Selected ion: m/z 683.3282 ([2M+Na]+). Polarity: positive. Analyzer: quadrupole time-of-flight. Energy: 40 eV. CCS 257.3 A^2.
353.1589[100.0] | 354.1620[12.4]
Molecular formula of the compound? C17H22N4O3. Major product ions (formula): 353.1589 C17H22N4NaO3+.
